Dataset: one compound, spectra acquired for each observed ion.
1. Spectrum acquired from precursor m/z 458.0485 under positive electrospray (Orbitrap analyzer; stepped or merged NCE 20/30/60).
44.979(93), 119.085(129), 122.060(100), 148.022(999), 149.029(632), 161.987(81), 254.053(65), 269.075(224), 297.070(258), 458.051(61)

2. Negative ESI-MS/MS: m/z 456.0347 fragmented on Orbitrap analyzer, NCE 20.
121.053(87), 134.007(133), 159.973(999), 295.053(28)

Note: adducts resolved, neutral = 457.0412 from 458.0485 as [M+H]+; 457.0420 from 456.0347 as [M-H]-.
Assigned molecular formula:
C22H17Cl2N3O2S
What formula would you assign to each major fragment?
from the [M+H]+ precursor, 161.987 C6H6Cl2N+, 149.029 C8H7NS+, 148.022 C8H6NS+, 122.060 C7H8NO+
What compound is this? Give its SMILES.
Cc1cc(OCc2nc3ccccc3s2)ccc1NC(=O)Nc1ccc(Cl)c(Cl)c1
Identity:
diflapolin
